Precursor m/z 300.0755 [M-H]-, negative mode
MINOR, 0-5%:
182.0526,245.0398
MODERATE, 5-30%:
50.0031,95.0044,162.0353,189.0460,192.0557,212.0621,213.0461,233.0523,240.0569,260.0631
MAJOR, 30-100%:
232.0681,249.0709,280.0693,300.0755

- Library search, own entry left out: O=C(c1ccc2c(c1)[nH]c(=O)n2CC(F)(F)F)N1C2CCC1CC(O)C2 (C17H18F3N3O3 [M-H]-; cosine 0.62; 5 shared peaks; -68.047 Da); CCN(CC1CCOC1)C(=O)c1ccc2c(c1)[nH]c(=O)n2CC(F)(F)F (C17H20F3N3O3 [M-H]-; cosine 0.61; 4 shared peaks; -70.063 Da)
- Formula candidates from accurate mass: C11H16FN5S2 (-1.1 ppm), C10H12FN5O5 (+1.8 ppm), C12H22Cl2FNS (-2.1 ppm), C13H11F4N3O (-3.5 ppm); 20 CHNOPSFCl formulas within 5 ppm
- Elemental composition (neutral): C13H11F4N3O
- What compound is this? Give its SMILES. c1cc(Nc2cc(C(F)F)nc(C)n2)ccc1OC(F)F
- Instrument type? Orbitrap ID-X
- Which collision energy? 45% (normalized)
